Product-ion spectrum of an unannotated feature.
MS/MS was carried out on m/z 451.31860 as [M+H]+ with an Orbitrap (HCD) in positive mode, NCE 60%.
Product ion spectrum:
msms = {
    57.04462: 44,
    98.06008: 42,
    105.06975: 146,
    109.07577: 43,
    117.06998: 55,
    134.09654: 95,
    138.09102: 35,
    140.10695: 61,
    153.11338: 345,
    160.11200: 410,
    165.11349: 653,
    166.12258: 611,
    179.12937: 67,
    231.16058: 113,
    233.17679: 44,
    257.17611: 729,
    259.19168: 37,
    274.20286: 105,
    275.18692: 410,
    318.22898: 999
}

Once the [M+H]+ adduct is accounted for, M = 451.31860 - 1.0073 = 450.3113 Da.
Against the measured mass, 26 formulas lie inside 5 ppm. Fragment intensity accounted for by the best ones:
C23H39FN6O2 -1.2 ppm, 100%
C26H38N6O +1.4 ppm, 100%
C24H43N4O2P -2.3 ppm, 78%
C25H43ClN4O -2.7 ppm, 64%
C21H38F4N6 +4.3 ppm, 47%
Parsimony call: C26H38N6O (+1.4 ppm, RDBE 11) beats C23H39FN6O2, which covers the fragments equally but needs more heteroatom kinds.
Proposed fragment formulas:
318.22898 C17H28N5O+, loss of C9H11N
257.17611 C15H21N4+, loss of C11H18N2O
166.12258 C10H16NO+, loss of C16H23N5
165.11349 C8H13N4+, loss of C18H26N2O
160.11200 C11H14N+, loss of C15H25N5O
Matched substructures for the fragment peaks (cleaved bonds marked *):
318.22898 *CCNC(=O)CCC1CCN(c2cc(NCCC)ncn2)CC1
160.11200 *CCN1CCc2ccccc2C1
The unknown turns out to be 3-{1-[6-(PROPYLAMINO)PYRIMIDIN-4-YL]PIPERIDIN-4-YL}-N-[2-(1,2,3,4-TETRAHYDROISOQUINOLIN-2-YL)ETHYL]PROPANAMIDE; its formula is C26H38N6O and its SMILES is c12ccccc1CCN(CCNC(=O)CCC1CCN(c3cc(NCCC)ncn3)CC1)C2.
